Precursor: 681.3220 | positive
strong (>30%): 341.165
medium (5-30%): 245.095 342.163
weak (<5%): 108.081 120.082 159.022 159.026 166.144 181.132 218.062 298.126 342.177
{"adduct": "[2M+H]+", "formula": "C15H24N4O3S", "smiles": "Cc1nn(C)cc1S(=O)(=O)N1CC2(CCNCC2)C2COCC21", "instrument": "Bruker timsTOF Pro 2", "collision_energy": "60 eV", "ccs": "262.6"}
